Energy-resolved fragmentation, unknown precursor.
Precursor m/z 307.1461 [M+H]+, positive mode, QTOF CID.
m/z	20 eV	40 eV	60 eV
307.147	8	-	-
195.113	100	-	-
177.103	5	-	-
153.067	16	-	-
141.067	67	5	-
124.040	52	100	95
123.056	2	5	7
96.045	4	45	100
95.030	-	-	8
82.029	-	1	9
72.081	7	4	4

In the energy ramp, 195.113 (C10H15N2O2+) starts as the base peak and 96.045 (C5H6NO+) ends as it.
fragments: 195.113 C10H15N2O2+; 96.045 C5H6NO+
formula: C16H19FN2O3
smiles: CCC(CNC(=O)Cc1cc(C)on1)Oc1cccc(F)c1
